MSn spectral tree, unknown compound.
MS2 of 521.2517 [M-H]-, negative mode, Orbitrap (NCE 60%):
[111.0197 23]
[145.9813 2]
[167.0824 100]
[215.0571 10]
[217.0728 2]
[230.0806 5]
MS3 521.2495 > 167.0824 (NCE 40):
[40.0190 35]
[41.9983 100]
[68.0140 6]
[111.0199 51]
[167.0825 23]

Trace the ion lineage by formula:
C27H33N6O5- -(C19H22N4O3)-> C8H11N2O2-
FORMULA: C27H34N6O5
SMILES: N1(c2nc(N)c3cc(OC)c(OC)cc3n2)CCN(C(=O)OCc2ccccc2)C(C(=O)NC(C)(C)C)C1
